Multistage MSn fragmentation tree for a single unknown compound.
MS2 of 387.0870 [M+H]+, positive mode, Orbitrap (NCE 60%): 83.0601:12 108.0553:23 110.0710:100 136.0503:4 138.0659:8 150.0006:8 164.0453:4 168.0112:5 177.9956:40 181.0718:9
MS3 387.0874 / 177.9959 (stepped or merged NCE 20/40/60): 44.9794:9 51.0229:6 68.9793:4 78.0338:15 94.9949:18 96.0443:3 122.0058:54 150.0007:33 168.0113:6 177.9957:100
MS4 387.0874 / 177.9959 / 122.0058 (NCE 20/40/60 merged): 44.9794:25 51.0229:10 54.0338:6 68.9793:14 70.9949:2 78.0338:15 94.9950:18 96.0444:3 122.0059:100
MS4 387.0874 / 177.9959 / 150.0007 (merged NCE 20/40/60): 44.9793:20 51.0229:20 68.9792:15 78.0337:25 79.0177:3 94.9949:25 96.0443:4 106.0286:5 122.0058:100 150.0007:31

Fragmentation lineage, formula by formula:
C16H15N6O4S+, minus C8H11N5O2 gives C8H4NO2S+, minus C2O2 gives C6H4NS+
C16H15N6O4S+, minus C8H11N5O2 gives C8H4NO2S+, minus CO gives C7H4NOS+
Neutral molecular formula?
C16H14N6O4S
Putative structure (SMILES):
Cn1ccnc1C1(CNC(=O)c2cc3cc[nH]c(=O)c3s2)NC(=O)NC1=O
